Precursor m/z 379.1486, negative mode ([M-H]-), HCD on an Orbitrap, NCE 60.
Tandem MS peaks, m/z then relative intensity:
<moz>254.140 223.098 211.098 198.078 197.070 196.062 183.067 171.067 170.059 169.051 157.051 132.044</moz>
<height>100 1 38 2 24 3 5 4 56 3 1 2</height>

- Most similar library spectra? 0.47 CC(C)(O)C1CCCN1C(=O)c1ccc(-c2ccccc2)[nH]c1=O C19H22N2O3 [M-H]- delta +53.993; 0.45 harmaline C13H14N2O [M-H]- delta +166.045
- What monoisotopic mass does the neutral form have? 380.1572
- Which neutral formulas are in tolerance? C15H24N8S2 (-1.7 ppm), C19H25FN2O3S (-2.9 ppm), C17H19F3N6O (-3.6 ppm), C12H25FN8OS2 (-4.7 ppm); 55 CHNOPSFCl formulas within 5 ppm
- Which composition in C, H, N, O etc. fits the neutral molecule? C17H19F3N6O
- Main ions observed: 254.140 C14H16N5-; 211.098 C12H11N4-; 170.059 C9H6N4-
- Groups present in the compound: urea, pyrrolidine, imidazole, trifluoromethyl
- Title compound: Upadacitinib
- Predicted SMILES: CCC1CN(C(=O)NCC(F)(F)F)CC1c1cnc2cnc3[nH]ccc3n12
